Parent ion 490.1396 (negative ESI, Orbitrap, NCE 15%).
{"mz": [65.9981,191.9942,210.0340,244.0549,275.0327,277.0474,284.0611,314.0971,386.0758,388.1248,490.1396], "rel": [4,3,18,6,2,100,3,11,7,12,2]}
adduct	[M-H]-
formula	C25H25N5O2S2
fragments	314.0971 C16H16N3O2S-, 277.0474 C13H13N2OS2-, 244.0549 C12H10N3OS-, 210.0340 C8H8N3O2S-
smiles	CCC(Sc1nc(=O)cc(N)n1CCc1ccccc1)C(=O)Nc1nc(-c2ccccc2)cs1
